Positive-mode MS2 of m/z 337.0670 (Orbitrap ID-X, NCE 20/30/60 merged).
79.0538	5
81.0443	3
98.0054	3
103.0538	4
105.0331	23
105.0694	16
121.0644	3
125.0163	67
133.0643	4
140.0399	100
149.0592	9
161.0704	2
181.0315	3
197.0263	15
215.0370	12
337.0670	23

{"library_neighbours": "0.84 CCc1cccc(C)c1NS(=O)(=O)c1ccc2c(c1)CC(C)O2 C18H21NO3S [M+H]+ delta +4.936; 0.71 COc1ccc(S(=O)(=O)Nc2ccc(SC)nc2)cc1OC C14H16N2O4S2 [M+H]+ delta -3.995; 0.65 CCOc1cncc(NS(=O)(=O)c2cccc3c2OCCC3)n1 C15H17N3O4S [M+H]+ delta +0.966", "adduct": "[M+H]+", "candidate_formulas": "C11H20F3O2PS2 (+0.8 ppm), C15H16N2O3S2 (-1.5 ppm), C11H16ClF3O6 (+2.9 ppm); 57 CHNOPSFCl formulas within 5 ppm", "formula": "C15H16N2O3S2", "precursor_ion": "C15H17N2O3S2+", "fragments": "140.0399 C6H8N2S+; 125.0163 C5H5N2S+; 105.0331 C7H5O+", "smiles": "CSc1ccc(NS(=O)(=O)c2cccc3c2OCCC3)nc1"}
